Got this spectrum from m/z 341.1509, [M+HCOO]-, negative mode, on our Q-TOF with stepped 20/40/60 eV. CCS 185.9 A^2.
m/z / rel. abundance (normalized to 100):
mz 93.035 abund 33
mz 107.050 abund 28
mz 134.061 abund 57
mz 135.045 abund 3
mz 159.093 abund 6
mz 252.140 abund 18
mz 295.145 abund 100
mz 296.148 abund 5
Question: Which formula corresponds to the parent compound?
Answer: C18H20N2O2
Question: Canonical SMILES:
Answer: O=C(NCc1ccccc1CC)NC1COc2ccccc21
Question: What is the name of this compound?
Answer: 3-(2,3-dihydro-1-benzofuran-3-yl)-1-[(2-ethylphenyl)methyl]urea
